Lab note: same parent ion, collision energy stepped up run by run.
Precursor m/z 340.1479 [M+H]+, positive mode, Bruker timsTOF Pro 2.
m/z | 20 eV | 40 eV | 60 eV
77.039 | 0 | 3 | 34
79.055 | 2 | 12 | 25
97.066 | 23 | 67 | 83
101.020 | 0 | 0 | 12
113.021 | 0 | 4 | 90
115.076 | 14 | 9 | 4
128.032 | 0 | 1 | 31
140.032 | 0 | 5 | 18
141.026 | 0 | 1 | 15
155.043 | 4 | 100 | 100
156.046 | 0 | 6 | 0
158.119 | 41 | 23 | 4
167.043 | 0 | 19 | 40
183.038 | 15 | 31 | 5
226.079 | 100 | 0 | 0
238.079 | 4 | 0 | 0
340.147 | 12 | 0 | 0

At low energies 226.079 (C10H10F2N3O+) dominates the spectrum; 155.043 (C7H5F2N2+) does so at high energies.
{"fragments": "226.079 C10H10F2N3O+, 183.038 C8H5F2N2O+, 167.043 C8H5F2N2+, 158.119 C8H16NO2+, 155.043 C7H5F2N2+, 115.076 C6H11O2+, 113.021 C6H3F2+, 97.066 C6H9O+", "formula": "C16H19F2N3O3", "smiles": "CN(Cc1nc(-c2ccc(F)c(F)c2)no1)C1(CO)CCOCC1"}
